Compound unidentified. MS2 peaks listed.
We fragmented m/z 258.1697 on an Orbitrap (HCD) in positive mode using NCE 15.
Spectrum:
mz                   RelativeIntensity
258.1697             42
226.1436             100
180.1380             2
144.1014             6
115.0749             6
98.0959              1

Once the [M+H]+ adduct is accounted for, M = 258.1697 - 1.0073 = 257.1624 Da.
5 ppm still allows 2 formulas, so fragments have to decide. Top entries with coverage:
C13H23NO4 -1.1 ppm, 100%
C14H24FNS +4.2 ppm, 1%
Second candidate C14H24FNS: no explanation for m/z 226.1436. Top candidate C13H23NO4: C12H20NO3+.
Of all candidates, C13H23NO4 explains the product ions best (-1.1 ppm, RDBE 3).
Explaining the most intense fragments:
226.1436 C12H20NO3+, loss of methanol (CH4O)
144.1014 C7H14NO2+, loss of C6H10O2
115.0749 C6H11O2+, loss of C7H13NO2
Possible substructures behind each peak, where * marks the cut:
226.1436 *C(C)CCC(=O)N1CCCC(C)(C(=O)O)C1
144.1014 *N1CCCC(C)(C(=O)O)C1
115.0749 *C(=O)CCC(C)OC
We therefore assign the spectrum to COC(C)CCC(=O)N1CCCC(C)(C(=O)O)C1, a compound of formula C13H23NO4.
